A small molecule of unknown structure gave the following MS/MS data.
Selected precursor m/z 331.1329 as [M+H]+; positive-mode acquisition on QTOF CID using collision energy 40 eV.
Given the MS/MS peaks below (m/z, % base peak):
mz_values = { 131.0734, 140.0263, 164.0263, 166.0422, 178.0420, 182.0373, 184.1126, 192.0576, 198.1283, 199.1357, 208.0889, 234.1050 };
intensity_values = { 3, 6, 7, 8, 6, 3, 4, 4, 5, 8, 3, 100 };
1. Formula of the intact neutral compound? C17H19ClN4O
2. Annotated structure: CC(C(=O)N1CC2(CCCC2)c2cccc(Cl)c21)n1cncn1
